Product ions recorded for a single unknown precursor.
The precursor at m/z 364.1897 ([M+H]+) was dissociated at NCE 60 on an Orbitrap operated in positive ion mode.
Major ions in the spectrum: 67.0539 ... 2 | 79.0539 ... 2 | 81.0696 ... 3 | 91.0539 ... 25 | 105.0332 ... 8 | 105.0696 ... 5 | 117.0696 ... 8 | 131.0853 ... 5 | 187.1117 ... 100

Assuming [M+H]+, what neutral mass results? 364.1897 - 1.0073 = 363.1824 Da.
Mass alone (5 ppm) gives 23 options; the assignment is C23H25NO3, error -2.8 ppm, RDBE 12.
Breaking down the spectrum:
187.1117 C13H15O+, loss of C10H11NO2
131.0853 C10H11+, loss of C13H15NO3
117.0696 C9H9+, loss of C14H17NO3
105.0696 C8H9+, loss of C15H17NO3
105.0332 C7H5O+, loss of C16H21NO2; benzoyl
91.0539 C7H7+, loss of C16H19NO3; benzyl/tropylium
Matched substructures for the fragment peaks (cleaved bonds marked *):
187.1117 *C(=O)c1ccc(C2CCCCC2)cc1
105.0332 *C(=O)c1ccc(*)cc1
91.0539 *c1ccc(C)cc1*
Which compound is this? 3-[2-(4-cyclohexylphenyl)-2-oxoethyl]-3-hydroxy-5-methyl-1,3-dihydro-2H-indol-2-one, C23H25NO3, SMILES c1(C)ccc2c(c1)C(O)(CC(=O)c1ccc(C3CCCCC3)cc1)C(=O)N2.
